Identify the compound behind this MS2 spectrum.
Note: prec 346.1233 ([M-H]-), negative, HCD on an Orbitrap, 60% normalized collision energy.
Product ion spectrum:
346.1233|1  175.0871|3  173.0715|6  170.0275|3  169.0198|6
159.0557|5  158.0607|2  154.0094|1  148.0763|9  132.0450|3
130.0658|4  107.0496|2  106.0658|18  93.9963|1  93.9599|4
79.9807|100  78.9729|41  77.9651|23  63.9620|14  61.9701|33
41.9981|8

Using [M-H]-, the arithmetic 346.1233 + 1.0073 gives 347.1306 Da for M.
5 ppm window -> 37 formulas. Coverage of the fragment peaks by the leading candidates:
C17H21N3O3S +0.6 ppm, 100%
C14H22FN3O4S -2.7 ppm, 97%
C11H22N7O2PS +3.6 ppm, 99%
C15H26NO4PS -4.1 ppm, 95%
C16H26ClNO3S -4.7 ppm, 94%
Equal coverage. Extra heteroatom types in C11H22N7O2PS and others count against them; C17H21N3O3S stands (+0.6 ppm, RDBE 9).
Top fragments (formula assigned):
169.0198 C7H7NO2S-, loss of C10H13N2O
148.0763 C9H10NO-, loss of C8H10N2O2S
106.0658 C7H8N-, loss of C10H12N2O3S
79.9807 H2NO2S-, loss of C17H18N2O
78.9729 HNO2S-, loss of C17H19N2O
77.9651 NO2S-, loss of C17H20N2O
63.9620 O2S-, loss of C17H20N3O
61.9701 NOS-, loss of C17H20N2O2
41.9981 CNO-, loss of C16H20N2O2S; cyanate
Assign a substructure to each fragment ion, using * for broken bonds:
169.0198 *c1cccc(S(N)(=O)=O)c1C
106.0658 *CC(*)c1cccn1C
79.9807 *S(N)(=O)=O
78.9729 *S(N)(=O)=O
These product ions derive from Cn1cccc1C1CCCN1C(=O)c1cccc(S(N)(=O)=O)c1C, molecular formula C17H21N3O3S.
